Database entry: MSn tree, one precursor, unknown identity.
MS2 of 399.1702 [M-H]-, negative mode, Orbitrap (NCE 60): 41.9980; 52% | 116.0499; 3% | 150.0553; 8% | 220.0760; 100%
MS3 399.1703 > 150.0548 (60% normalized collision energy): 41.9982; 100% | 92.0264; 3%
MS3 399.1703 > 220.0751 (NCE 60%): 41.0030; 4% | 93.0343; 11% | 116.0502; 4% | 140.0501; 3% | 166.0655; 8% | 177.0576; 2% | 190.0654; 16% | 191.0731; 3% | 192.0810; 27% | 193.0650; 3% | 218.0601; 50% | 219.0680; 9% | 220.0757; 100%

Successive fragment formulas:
C25H23N2O3- -(C10H13NO2)-> C15H10NO-
Q: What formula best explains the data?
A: C25H24N2O3
Q: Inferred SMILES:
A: COc1ccc(C(CNC(=O)c2cccc(OC)c2)c2c[nH]c3ccccc23)cc1
